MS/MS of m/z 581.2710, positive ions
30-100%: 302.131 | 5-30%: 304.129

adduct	[2M+Na]+
formula	C14H21N3OS
fragments	302.131 C14H21N3NaOS+
rdbe	6
instrument	Bruker timsTOF Pro 2
collision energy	40 eV
ccs	258.1
